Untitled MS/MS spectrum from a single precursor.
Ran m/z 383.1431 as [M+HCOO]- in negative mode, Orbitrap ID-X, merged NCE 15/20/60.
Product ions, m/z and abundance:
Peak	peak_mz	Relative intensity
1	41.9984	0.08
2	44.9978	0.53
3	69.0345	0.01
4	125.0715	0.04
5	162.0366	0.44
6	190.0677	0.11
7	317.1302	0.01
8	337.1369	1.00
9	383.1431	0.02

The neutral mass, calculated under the [M+HCOO]- assumption, is 383.1431 - 44.9982 = 338.1449 Da.
Taking C17H20F2N2O3 from the 25 candidates at 5 ppm (+2.1 ppm error, RDBE 8).
Top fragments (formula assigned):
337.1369 C17H19F2N2O3-, loss of formic acid from the adduct (CH2O2)
190.0677 C11H9FNO-, loss of C7H12FNO4
162.0366 C9H5FNO-, loss of C9H16FNO4
125.0715 C6H9N2O-, loss of C12H12F2O4
41.9984 CNO-, loss of C17H21F2NO4; cyanate
Substructure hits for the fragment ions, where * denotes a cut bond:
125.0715 *N1CCC(*)(C(N)=O)CC1
Correct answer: NC(=O)C1(O)CCN(C(=O)C2(c3ccc(F)cc3F)CCC2)CC1 with formula C17H20F2N2O3
